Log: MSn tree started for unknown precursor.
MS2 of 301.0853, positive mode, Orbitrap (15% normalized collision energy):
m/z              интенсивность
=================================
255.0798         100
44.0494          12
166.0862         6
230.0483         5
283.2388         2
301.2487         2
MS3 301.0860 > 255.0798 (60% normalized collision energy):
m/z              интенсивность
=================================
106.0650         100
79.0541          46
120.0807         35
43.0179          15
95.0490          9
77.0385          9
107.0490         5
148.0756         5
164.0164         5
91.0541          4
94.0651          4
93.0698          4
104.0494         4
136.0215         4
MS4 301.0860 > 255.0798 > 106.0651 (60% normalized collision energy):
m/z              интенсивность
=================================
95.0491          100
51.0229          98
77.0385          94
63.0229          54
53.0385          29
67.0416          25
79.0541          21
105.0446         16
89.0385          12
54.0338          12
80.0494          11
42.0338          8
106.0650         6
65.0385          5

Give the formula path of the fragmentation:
C12H17N2O5S+ -(CH2O2)-> C11H15N2O3S+ -(C4H7NO3S)-> C7H8N+
adduct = [M+H]+
formula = C12H16N2O5S
smiles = CC(=O)Nc1ccc(C)c(S(=O)(=O)N(C)CC(=O)O)c1
